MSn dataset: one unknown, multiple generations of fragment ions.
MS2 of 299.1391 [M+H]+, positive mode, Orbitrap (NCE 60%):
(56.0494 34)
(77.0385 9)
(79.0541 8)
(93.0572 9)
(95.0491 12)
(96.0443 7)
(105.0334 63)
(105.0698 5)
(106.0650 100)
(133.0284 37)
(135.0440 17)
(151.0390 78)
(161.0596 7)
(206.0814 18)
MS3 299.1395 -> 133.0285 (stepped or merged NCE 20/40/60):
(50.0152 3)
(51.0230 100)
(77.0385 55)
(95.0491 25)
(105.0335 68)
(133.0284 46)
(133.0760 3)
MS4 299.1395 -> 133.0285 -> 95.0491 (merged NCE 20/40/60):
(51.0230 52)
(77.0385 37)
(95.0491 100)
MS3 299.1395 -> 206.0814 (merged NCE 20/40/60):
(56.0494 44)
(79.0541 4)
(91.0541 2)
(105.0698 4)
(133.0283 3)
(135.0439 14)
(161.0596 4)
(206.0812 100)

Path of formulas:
C17H19N2O3+ -(C9H14N2O)-> C8H5O2+
C17H19N2O3+ -(C6H7N)-> C11H12NO3+
{"formula": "C17H18N2O3", "smiles": "O=C(O)c1cccc2c1OCCN(CCc1cccnc1)C2"}
